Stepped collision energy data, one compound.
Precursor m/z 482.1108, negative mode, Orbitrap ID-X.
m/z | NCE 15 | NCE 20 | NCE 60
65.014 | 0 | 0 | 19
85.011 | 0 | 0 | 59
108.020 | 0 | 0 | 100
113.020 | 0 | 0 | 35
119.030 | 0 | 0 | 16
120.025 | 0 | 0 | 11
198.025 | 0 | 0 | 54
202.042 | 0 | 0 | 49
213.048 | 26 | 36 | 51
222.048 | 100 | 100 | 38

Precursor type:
[M+HCOO]-
Major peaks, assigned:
113.020 C6H3F2-, 108.020 C4H2N3O-, 65.014 C3HN2-
Molecular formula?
C22H17F2N5OS
Chemical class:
Benzenoids > Benzene and substituted derivatives > Phenylpropanes
Predicted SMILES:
CC(c1nc(-c2ccc(C#N)cc2)cs1)C(O)(Cn1cncn1)c1cc(F)ccc1F
Which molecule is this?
Isavuconazole
